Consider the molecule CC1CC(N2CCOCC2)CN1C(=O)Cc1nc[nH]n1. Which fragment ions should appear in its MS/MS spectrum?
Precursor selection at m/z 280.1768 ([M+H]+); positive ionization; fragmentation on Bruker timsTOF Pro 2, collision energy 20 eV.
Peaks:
0-5%: 84.0812 110.0357 193.1092
5-30%: 129.1030
30-100%: 171.1499 238.1302 280.1770
